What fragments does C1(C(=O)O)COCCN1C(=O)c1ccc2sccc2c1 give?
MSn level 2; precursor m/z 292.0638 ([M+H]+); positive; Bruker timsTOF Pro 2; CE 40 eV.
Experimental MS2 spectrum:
161.0061 = 999 | 133.0111 = 708 | 163.0015 = 67 | 135.0075 = 35 | 89.0386 = 31
